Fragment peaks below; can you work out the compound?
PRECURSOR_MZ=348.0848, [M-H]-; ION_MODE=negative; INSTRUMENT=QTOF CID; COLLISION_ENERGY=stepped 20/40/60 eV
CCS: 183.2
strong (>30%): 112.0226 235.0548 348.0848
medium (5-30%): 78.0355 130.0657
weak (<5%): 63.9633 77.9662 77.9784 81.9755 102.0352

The [M-H]- assignment implies a neutral mass of 348.0848 + 1.0073 = 349.0921 Da.
We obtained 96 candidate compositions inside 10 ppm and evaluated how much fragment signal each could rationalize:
C16H19N3O2S2 +0.6 ppm, 100%
C13H20FN3O3S2 -2.7 ppm, 100%
C13H17F2N3O4S +3.7 ppm, 100%
Coverage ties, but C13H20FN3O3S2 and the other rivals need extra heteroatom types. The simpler C16H19N3O2S2 is right (+0.6 ppm; RDBE 9).
What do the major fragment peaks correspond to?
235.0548 C11H11N2O2S-, loss of C5H7NS
112.0226 C5H6NS-, loss of C11H12N2O2S
81.9755 C3NS-, loss of C13H18N2O2S
63.9633 O2S-, loss of C16H18N3S
Solution: 1-(3-cyanophenyl)-N-[2-(4,5-dimethyl-1,3-thiazol-2-yl)propan-2-yl]methanesulfonamide (C16H19N3O2S2), SMILES Cc1nc(C(C)(C)NS(=O)(=O)Cc2cccc(C#N)c2)sc1C.
